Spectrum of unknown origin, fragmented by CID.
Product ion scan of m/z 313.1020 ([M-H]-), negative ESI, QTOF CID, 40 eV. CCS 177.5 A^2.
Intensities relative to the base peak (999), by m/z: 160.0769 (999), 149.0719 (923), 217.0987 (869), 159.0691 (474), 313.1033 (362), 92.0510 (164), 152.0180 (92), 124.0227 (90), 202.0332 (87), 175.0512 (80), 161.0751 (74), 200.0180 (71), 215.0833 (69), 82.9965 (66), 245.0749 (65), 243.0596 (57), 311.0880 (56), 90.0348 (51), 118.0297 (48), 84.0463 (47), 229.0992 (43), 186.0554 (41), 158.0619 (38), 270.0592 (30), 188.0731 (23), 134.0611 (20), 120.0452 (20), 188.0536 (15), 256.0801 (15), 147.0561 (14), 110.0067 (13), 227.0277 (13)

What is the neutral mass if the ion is [M-H]-? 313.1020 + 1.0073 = 314.1093 Da.
Mass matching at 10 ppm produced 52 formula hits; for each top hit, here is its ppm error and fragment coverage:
C17H18N2O2S +1.2 ppm, 100%
C12H19ClN6S +3.9 ppm, 99%
C10H15FN8OS +6.1 ppm, 99%
While C17H18N2O2S and C12H19ClN6S explain an equal share of the peaks, the assignment goes to C17H18N2O2S (+1.2 ppm, RDBE 10).
Subformula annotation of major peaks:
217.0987 C12H13N2O2-, loss of C5H4S
215.0833 C12H11N2O2-, loss of C5H6S
175.0512 C9H7N2O2-, loss of C8H10S
160.0769 C10H10NO-, loss of C7H7NOS
159.0691 C10H9NO-, loss of C7H8NOS
152.0180 C7H6NOS-, loss of C10H11NO
149.0719 C8H9N2O-, loss of C9H8OS
124.0227 C6H6NS-, loss of C11H11NO2
92.0510 C6H6N-, loss of C11H11NO2S
Substructures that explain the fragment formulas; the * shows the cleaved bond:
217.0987 *N(C)C(=O)c1cccc(NC(=O)C2CC2)c1
215.0833 *N(C)C(=O)c1cccc(NC(=O)C2CC2)c1
175.0512 *C(=O)Nc1cccc(C(=O)N(*)C)c1
160.0769 *c1cccc(NC(=O)C2CC2)c1
This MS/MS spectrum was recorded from CN(Cc1ccsc1)C(=O)c1cccc(NC(=O)C2CC2)c1, which has the formula C17H18N2O2S.
